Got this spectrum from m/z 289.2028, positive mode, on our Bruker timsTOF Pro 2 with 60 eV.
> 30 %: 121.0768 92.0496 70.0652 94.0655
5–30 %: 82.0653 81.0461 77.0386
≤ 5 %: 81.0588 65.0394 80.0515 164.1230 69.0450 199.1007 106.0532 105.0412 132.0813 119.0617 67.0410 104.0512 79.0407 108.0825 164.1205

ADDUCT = [M+H]+
NEUTRAL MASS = 288.1950
PRECURSOR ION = C16H25N4O+
FRAGMENTS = 121.0768 C7H9N2+; 94.0655 C6H8N+; 92.0496 C6H6N+; 82.0653 C5H8N+; 70.0652 C4H8N+
DIAGNOSTIC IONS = 70.0652 = pyrrolinium (proline/pyrrolidine immonium)
FORMULA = C16H24N4O
RDBE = 7
GROUPS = amide; secondary amine; tertiary amine; pyridine; piperidine; pyrrolidine
SMILES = O=C(NC1CCN(Cc2cccnc2)CC1)C1CCCN1
NAME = N-{1-[(pyridin-3-yl)methyl]piperidin-4-yl}pyrrolidine-2-carboxamide
